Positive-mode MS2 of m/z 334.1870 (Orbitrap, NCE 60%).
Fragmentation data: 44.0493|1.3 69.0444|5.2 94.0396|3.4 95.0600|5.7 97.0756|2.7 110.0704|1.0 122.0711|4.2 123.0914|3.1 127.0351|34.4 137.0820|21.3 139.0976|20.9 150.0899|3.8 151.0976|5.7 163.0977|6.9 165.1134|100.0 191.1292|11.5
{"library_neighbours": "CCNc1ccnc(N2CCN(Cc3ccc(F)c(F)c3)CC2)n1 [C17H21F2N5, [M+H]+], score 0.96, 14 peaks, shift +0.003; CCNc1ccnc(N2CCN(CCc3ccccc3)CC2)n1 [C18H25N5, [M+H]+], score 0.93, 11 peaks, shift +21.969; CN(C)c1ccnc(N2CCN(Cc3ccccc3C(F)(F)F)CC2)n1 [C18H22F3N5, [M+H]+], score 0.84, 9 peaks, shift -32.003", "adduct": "[M+H]+", "formula": "C16H23N5O3", "precursor_ion": "C16H24N5O3+", "fragments": "191.1292 C10H15N4+; 163.0977 C8H11N4+; 95.0600 C5H7N2+"}
